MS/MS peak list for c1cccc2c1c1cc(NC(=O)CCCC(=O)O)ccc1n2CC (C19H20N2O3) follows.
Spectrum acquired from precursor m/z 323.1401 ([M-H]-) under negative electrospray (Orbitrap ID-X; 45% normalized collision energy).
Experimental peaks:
high, > 30 % at m/z 207.0551 [C13H7N2O-] 250.1099 [C16H14N2O-] 279.1489 [C18H19N2O-].
mid, 5–30 % at m/z 69.0339 [C4H5O-] 180.0682 206.0963 209.1072 [C14H13N2-] 263.1178 [C17H15N2O-].
low, ≤ 5 % at m/z 113.0235 [C5H5O3-] 59.0131 [C2H3O2-] 71.0131 [C3H3O2-] 41.0028 [C2HO-].
